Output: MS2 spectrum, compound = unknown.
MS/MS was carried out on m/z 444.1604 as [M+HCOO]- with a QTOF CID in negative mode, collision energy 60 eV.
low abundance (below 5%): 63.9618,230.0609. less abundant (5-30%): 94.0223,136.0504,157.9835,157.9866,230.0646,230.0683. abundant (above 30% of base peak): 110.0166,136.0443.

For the [M+HCOO]- case the neutral comes to 444.1604 - 44.9982 = 399.1622 Da.
Taking C18H26FN3O4S from the 107 candidates at 10 ppm (-1.5 ppm error, RDBE 7).
Main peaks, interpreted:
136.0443 C4H10NO2S-, loss of C15H17FN2O4
94.0223 C6H3F-, loss of C13H24N3O6S
63.9618 O2S-, loss of C19H27FN3O4
Annotation: C(C)N(CC)S(=O)(=O)c1ccc(F)c(C(=O)NCCC(=O)N2CCCC2)c1, C18H26FN3O4S
Isomers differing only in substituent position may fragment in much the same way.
